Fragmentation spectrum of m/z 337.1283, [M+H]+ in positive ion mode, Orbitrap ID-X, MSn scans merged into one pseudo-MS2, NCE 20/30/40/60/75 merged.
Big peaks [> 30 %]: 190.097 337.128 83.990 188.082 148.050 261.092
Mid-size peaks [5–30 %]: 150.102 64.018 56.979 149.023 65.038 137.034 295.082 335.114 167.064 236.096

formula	C18H16N4O3
smiles	c1cc(-c2noc(-c3ccc4c(c3)OCO4)n2)cc(N2CCCC2)n1
name	4-[5-(2H-1,3-BENZODIOXOL-5-YL)-1,2,4-OXADIAZOL-3-YL]-2-(PYRROLIDIN-1-YL)PYRIDINE
